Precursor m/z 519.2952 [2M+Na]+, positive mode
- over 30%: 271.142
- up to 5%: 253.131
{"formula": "C14H20N2O2", "instrument": "Bruker timsTOF Pro 2", "collision_energy": "40 eV", "ccs": "233.2"}
